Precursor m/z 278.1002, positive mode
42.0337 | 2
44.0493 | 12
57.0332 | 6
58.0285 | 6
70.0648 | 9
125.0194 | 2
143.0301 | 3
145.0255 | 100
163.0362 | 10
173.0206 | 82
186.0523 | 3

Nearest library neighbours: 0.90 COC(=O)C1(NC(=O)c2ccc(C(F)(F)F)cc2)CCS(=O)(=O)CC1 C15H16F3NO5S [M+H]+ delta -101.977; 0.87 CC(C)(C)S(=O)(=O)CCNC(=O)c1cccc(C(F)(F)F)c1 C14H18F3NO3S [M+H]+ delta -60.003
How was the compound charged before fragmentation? [M+H]+
What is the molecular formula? C12H14F3NO3
Major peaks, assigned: 173.0206 C8H4F3O+; 145.0255 C7H4F3+; 70.0648 C4H8N+; 58.0285 C2H4NO+; 57.0332 C3H5O+; 44.0493 C2H6N+
Count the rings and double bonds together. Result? 5
Which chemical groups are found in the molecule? amide, alcohol, benzene ring, aryl fluoride
Give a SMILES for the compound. c1(F)cc(C(=O)N(C)CC(O)CO)ccc1C(F)F
Instrument: Orbitrap ID-X
CE: 60% (normalized)
